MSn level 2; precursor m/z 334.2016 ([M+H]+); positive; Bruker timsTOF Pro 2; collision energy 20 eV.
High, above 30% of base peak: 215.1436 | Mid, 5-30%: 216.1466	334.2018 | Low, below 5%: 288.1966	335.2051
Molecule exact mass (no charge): 333.1940
Provide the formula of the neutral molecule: C19H27NO4
Best-matching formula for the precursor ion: C19H28NO4+
Groups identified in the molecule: carboxylic acid; amide; alcohol; benzene ring
What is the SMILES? CC(O)(CNC(=O)c1ccc2c(c1)C(C)(C)CCC2(C)C)C(=O)O
